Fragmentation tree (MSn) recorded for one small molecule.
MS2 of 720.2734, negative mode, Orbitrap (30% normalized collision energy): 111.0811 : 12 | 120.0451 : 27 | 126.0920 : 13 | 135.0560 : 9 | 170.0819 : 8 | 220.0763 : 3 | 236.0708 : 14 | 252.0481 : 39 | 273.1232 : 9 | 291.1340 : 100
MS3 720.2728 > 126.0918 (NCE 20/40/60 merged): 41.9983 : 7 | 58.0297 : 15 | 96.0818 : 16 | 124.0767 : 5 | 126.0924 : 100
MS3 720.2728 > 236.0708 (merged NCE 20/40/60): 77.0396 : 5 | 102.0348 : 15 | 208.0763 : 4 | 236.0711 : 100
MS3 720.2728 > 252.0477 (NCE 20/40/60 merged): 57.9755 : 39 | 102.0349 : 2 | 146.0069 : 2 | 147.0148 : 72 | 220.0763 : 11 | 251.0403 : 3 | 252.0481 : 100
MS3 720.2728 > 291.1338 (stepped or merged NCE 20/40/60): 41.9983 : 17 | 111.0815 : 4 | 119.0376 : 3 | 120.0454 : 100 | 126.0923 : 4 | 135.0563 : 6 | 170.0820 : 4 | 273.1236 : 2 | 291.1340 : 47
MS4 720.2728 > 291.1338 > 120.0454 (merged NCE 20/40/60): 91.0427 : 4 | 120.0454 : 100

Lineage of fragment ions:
C41H42N3O7S- -(C34H30N2O6S)-> C7H12NO-
C41H42N3O7S- -(C26H32N2O6)-> C15H10NOS-
C41H42N3O7S- -(C26H23NO3S)-> C15H19N2O4- -(C8H13NO3)-> C7H6NO-
Adduct: [M-H]-
Formula: C41H43N3O7S
Class: Azoles / Oxazoles
Smiles: O=C(CCCCCCC(=O)Nc1ccc(C2OC(CSc3nc(-c4ccccc4)c(-c4ccccc4)o3)CC(c3ccc(CO)cc3)O2)cc1)NO
Name: Tubacin
